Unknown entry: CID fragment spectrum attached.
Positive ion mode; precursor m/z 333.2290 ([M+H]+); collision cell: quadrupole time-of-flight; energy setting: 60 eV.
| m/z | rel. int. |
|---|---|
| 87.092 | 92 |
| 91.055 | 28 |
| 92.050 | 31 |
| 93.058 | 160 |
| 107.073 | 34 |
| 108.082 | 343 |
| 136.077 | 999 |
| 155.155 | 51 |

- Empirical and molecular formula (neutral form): C18H28N4O2
- Assigned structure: N(Cc1c(C)cc(C)[nH]c1=O)C(=O)N1CCN(C2CCCC2)CC1
